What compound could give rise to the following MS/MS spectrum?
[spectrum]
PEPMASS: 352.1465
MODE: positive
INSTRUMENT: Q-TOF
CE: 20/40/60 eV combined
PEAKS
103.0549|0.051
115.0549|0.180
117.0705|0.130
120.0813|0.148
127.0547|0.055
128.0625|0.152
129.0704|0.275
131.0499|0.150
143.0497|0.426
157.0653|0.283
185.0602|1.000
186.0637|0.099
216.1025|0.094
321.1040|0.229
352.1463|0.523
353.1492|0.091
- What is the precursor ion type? [M+H]+
- Fragmentation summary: 321.1040 C19H14FN2O2+; 157.0653 C11H9O+; 129.0704 C10H9+; 127.0547 C10H7+; 120.0813 C8H10N+
- Which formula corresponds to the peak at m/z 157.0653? C11H9O+
- Characteristic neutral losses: CH5N (methylamine) to 321.1040
- Formula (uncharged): C20H18FN3O2
- Total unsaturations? 13
- Assigned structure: CN1C(=O)CCC(c2nc(-c3ccc(F)cc3)no2)C1c1ccccc1
